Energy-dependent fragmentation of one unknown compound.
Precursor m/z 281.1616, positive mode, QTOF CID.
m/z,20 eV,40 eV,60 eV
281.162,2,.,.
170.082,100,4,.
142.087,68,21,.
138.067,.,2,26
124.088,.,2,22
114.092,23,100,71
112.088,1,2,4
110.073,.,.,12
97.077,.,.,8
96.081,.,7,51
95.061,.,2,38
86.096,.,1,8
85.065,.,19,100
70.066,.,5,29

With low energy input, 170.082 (C8H12NO3+) is the prominent product ion; with high energy input, 85.065 (C5H9O+) is.
In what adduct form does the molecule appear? [M+H]+
Top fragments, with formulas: 170.082 C8H12NO3+, 142.087 C7H12NO2+, 138.067 C6H8N3O+, 124.088 C6H10N3+, 114.092 C6H12NO+, 110.073 C5H8N3+, 96.081 C6H10N+, 95.061 C5H7N2+
Molecular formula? C13H20N4O3
Any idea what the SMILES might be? Cc1c(NC(=O)CN2CCCCC(O)C2=O)cnn1C
